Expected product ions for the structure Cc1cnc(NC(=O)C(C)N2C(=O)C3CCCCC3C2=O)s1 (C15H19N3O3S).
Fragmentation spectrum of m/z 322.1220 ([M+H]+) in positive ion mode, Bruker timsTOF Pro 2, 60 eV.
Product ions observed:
BEGIN PEAKS
"67.054","9"
"70.029","97"
"73.011","15"
"79.054","32"
"81.070","100"
"88.022","6"
"109.065","22"
"109.101","18"
"115.033","43"
"124.112","12"
"152.107","5"
"180.102","17"
END PEAKS
CCS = 175.1
